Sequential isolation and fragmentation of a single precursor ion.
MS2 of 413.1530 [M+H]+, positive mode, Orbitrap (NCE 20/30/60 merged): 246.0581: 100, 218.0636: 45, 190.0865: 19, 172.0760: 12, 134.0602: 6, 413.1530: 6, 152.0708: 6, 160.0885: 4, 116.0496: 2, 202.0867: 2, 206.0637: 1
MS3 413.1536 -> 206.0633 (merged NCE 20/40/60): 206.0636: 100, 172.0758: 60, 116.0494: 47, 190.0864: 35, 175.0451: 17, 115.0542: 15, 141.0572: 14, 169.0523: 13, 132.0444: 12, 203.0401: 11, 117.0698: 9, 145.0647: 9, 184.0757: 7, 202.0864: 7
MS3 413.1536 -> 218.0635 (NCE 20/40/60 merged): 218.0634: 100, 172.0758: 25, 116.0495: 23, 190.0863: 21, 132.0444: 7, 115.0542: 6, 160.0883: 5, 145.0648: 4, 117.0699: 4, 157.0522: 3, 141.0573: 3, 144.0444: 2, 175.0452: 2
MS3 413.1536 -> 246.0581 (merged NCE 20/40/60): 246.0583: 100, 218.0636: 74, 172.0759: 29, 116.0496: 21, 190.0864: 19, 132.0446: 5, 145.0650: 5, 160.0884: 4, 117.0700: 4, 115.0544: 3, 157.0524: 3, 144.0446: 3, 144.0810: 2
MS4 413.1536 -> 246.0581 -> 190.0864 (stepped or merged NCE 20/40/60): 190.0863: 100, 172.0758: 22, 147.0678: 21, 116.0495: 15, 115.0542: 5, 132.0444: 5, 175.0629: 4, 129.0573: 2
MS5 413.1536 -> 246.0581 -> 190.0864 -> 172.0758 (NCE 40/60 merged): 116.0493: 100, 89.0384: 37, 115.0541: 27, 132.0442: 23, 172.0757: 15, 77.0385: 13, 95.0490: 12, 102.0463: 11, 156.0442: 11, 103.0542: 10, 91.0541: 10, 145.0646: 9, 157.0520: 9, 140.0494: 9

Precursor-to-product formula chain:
C22H25N2O4S+ -(C11H13NO3)-> C11H12NOS+
C22H25N2O4S+ -(C10H13NO3)-> C12H12NOS+
C22H25N2O4S+ -(C9H13NO2)-> C13H12NO2S+ -(C2S)-> C11H12NO2+ -(H2O)-> C11H10NO+
{"formula": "C22H24N2O4S", "smiles": "CCOC(=O)c1c(C)[nH]c(C(=O)CSc2cc(C)c3ccc(OC)cc3n2)c1C"}
